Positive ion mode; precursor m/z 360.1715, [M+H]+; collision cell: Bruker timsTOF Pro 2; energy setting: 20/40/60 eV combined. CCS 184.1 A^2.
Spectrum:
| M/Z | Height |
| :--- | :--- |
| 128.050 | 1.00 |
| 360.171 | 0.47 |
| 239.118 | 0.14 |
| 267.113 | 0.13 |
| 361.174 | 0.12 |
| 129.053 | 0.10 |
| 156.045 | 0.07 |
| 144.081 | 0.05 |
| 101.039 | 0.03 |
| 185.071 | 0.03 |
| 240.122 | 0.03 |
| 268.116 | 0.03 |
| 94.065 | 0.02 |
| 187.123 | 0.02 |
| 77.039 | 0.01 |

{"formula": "C22H21N3O2", "smiles": "O=C(Nc1ccccc1)C1CCN(C(=O)c2ccc3ccccc3n2)CC1"}
